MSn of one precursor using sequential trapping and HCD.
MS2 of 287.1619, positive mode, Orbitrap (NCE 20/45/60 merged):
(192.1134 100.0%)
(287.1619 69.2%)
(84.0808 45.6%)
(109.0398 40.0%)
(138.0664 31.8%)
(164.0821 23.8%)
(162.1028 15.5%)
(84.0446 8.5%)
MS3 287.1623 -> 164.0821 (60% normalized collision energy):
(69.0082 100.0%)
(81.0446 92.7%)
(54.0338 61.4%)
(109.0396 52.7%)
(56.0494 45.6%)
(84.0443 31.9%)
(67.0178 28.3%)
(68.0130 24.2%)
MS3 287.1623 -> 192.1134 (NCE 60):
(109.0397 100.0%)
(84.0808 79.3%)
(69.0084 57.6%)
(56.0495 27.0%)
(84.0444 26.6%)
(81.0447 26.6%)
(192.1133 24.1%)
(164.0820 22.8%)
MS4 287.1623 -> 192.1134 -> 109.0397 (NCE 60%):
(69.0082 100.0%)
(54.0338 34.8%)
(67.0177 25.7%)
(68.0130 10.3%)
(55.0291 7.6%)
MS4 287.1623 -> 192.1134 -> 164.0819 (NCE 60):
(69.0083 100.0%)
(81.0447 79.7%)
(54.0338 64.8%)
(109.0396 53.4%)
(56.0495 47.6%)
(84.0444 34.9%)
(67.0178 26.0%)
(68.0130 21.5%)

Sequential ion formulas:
C14H19N6O+ -(C6H9N3)-> C8H10N3O+
C14H19N6O+ -(C4H5N3)-> C10H14N3O+ -(C5H9N)-> C5H5N2O+
C14H19N6O+ -(C4H5N3)-> C10H14N3O+ -(C2H4)-> C8H10N3O+
1. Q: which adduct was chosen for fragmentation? [M+H]+
2. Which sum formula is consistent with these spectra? C14H18N6O
3. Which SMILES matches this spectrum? Cc1cc(=O)[nH]c(N2CCCC(Nc3cnccn3)C2)n1
